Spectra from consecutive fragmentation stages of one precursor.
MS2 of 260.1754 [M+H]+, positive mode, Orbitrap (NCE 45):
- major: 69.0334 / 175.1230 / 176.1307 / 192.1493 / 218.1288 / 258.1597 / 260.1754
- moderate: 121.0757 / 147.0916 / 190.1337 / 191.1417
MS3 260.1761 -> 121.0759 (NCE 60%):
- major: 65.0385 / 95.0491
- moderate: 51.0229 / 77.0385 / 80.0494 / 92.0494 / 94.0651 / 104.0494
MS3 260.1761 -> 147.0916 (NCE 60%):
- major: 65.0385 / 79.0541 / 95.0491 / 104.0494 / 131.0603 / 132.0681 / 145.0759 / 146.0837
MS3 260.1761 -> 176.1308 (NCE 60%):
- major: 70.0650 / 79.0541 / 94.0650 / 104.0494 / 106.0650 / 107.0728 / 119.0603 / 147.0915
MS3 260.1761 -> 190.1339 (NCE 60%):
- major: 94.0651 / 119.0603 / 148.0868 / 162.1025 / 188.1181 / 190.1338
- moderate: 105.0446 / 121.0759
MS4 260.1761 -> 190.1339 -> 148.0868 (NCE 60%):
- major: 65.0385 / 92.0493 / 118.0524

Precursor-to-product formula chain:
C15H22N3O+ -(C8H13NO)-> C7H9N2+
C15H22N3O+ -(C6H11NO)-> C9H11N2+
C15H22N3O+ -(C4H6NO)-> C11H16N2+
C15H22N3O+ -(C4H6O)-> C11H16N3+ -(C3H6)-> C8H10N3+
1. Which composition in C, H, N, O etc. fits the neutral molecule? C15H21N3O
2. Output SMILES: Cc1cc(CNC(=O)C2CC2)cc(N2CCCC2)n1
